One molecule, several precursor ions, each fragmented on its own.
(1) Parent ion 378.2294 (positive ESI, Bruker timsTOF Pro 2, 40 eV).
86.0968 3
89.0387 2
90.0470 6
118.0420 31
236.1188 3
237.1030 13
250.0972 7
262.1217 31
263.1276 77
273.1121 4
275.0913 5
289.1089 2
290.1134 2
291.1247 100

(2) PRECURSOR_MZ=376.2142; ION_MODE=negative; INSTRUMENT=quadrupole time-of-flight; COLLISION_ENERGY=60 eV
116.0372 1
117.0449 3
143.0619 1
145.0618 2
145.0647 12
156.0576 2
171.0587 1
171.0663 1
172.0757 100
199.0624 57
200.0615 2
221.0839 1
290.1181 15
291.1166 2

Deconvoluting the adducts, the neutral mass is 377.2221 from 378.2294 as [M+H]+; 377.2215 from 376.2142 as [M-H]-.
Neutral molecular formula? C22H27N5O. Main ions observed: from the [M+H]+ precursor, 291.1247 C17H15N4O+, 275.0913 C16H11N4O+, 263.1276 C16H15N4+, 262.1217 C18H16NO+, 90.0470 C7H6+. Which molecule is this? 4-{[ethyl(propan-2-yl)amino]methyl}-N-[3-(5-methyl-1H-1,2,4-triazol-3-yl)phenyl]benzamide. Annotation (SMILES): CCN(Cc1ccc(C(=O)Nc2cccc(-c3n[nH]c(C)n3)c2)cc1)C(C)C.
